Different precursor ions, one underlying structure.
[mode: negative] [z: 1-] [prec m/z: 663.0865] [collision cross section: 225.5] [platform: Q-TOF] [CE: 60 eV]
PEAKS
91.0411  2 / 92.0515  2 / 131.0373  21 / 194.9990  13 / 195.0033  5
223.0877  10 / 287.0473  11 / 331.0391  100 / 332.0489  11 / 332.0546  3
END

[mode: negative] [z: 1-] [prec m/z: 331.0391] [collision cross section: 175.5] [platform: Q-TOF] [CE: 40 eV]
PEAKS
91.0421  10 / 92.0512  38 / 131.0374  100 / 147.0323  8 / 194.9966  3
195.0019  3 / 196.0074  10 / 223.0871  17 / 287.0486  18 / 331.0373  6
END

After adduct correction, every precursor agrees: 332.0469 from 663.0865 as [2M-H]-, 332.0464 from 331.0391 as [M-H]-.
{"formula": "C15H12N2O5S", "fragments": "from the [M-H]- precursor, 287.0486 C14H11N2O3S-, 196.0074 C8H6NO3S-, 194.9966 C8H5NO3S-, 131.0374 C8H5NO-, 92.0512 C6H6N-", "smiles": "O=C1Cc2cc(S(=O)(=O)Nc3cccc(C(=O)O)c3)ccc2N1", "name": "3-(2-oxo-2,3-dihydro-1H-indole-5-sulfonamido)benzoic acid"}
